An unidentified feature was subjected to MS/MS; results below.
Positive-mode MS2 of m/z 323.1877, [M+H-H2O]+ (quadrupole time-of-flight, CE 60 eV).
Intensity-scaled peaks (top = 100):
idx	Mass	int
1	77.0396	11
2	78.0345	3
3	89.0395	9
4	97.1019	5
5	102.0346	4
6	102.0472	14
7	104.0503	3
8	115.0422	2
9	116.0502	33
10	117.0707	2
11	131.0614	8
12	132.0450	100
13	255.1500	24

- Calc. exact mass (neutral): 340.1899
- Identify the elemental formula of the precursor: C19H23N4O+
- Give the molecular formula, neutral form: C19H24N4O2
- What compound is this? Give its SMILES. CCn1nc(C(=O)N2CCC(Oc3ccc(C)cn3)C2)cc1C1CC1
